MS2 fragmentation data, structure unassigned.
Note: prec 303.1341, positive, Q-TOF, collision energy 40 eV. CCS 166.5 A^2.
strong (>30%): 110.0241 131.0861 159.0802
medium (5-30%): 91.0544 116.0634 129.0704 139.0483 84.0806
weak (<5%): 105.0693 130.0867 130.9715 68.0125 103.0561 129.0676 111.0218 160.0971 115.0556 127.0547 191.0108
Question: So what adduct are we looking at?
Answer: [M+H]+
Question: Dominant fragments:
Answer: 159.0802 C11H11O+, 131.0861 C10H11+, 110.0241 C5H4NO2+
Question: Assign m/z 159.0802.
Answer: C11H11O+
Question: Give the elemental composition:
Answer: C16H18N2O4
Question: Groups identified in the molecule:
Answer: carboxylic acid, amide, benzene ring
Question: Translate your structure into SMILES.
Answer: Cc1cccc(CC(CNC(=O)c2ncoc2C)C(=O)O)c1
Question: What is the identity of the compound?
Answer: 3-[(5-methyl-1,3-oxazol-4-yl)formamido]-2-[(3-methylphenyl)methyl]propanoic acid
